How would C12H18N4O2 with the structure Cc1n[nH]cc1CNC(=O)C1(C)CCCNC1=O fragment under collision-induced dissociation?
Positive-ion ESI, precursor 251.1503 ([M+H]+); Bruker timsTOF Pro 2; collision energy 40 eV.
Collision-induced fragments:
69.0707 49
83.0622 41
84.0814 215
95.0615 999
112.0762 199
140.0704 22
Ion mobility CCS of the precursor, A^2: 159.5
